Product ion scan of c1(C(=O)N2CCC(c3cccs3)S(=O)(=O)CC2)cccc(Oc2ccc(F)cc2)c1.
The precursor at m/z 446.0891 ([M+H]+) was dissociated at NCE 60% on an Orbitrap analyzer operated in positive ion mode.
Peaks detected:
42.0336 5
44.9791 9
77.0052 2
79.0539 13
104.0161 11
123.0260 100
159.0603 11
215.0507 8
